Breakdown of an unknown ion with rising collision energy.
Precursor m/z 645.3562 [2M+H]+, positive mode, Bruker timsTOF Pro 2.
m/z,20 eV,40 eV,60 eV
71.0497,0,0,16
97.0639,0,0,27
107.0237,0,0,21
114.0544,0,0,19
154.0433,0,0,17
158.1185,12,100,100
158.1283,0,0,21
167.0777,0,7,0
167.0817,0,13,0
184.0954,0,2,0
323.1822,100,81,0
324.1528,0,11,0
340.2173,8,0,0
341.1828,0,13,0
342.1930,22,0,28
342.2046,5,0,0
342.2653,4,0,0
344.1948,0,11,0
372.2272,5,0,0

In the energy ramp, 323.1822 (C14H23N6O3+) starts as the base peak and 158.1185 (C8H16NO2+) ends as it.
Peak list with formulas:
323.1822 C14H23N6O3+; 167.0817 C8H11N2O2+; 158.1185 C8H16NO2+; 114.0544 C5H8NO2+; 107.0237 C5H3N2O+; 97.0639 C6H9O+; 71.0497 C4H7O+
What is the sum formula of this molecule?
C14H22N6O3
Best-matching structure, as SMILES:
C1CC1n1nnnc1CNC(=O)N1CCOC(C2CCCO2)C1
